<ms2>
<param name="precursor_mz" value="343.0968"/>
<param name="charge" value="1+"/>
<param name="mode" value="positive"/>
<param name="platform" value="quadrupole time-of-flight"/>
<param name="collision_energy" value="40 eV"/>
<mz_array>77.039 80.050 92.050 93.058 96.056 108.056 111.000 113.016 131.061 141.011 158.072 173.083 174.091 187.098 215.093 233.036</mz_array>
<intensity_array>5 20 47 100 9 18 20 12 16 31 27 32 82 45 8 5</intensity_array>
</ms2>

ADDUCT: [M+H]+
FORMULA: C17H15ClN4O2
SMILES: O=C(COc1cccc(Cl)c1)Nc1ccn(Cc2ccncc2)n1
